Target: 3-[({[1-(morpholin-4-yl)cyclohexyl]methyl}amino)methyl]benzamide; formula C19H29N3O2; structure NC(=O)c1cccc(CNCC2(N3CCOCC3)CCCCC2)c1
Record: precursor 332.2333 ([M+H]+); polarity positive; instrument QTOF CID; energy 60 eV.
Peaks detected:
          m/z    Intensität     Zuordnung
=========================================
      182.154             2     C11H20NO+
      134.060           100       C8H8NO+
      116.050             8        C8H6N+
      107.050             3        C7H7O+
      106.066            55        C7H8N+
      105.058             2        C7H7N+
      100.076             9      C5H10NO+
       95.086             8        C7H11+
       92.050             4        C6H6N+
       91.055             4         C7H7+
       88.076             5      C4H10NO+
       79.055            24         C6H7+
       78.034             3        C5H4N+
       77.039            16         C6H5+
       67.055             2         C5H7+
CCS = 176.6
